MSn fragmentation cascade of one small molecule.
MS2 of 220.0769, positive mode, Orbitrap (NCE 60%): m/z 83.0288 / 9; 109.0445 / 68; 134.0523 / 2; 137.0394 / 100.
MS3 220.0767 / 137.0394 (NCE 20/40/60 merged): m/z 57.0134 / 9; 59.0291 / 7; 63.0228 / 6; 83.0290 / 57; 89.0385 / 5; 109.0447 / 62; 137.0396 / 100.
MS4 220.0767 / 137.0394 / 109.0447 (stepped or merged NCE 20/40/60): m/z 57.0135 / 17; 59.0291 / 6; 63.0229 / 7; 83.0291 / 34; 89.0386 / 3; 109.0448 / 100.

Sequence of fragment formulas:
C12H11FNO2+, minus C4H5NO gives C8H6FO+, minus CO gives C7H6F+
Determine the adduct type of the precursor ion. [M+H-H2O]+
Provide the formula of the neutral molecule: C12H12FNO3
Structure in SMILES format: C(=O)(NC1(C(=O)O)CC1)c1cc(C)ccc1F
